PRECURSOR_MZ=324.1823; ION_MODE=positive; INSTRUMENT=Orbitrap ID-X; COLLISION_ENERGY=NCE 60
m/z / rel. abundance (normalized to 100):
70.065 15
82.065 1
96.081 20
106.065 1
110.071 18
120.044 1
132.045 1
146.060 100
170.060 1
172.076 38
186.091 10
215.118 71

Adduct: [M+H]+
Formula: C18H21N5O
Smiles: c1ccc2oc(C3CCCN(Cc4nnc5n4CCC5)C3)nc2c1
